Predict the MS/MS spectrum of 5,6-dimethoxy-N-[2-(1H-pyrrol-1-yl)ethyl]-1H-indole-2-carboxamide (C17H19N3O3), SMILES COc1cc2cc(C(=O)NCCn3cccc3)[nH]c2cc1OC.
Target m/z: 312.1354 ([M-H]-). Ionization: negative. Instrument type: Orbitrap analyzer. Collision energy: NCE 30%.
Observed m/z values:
66.0343 [0.06], 161.0472 [0.03], 230.0686 [0.05], 282.0880 [0.32]
296.1027 [0.04], 297.1116 [1.00], 312.1352 [0.12]
